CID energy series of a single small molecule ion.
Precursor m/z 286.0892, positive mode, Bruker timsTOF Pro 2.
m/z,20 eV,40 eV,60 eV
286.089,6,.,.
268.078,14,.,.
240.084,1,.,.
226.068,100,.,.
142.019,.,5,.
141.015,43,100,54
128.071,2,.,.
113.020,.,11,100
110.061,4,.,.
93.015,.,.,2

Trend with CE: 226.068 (C11H10F2NO2+) dominant early, 113.020 (C6H3F2+) dominant late.
Adduct: [M+H]+
Fragments: 268.078 C13H12F2NO3+, 226.068 C11H10F2NO2+, 141.015 C7H3F2O+, 113.020 C6H3F2+
Formula: C13H13F2NO4
Smiles: c1c(F)ccc(F)c1C(=O)N1CCOC(CC(=O)O)C1
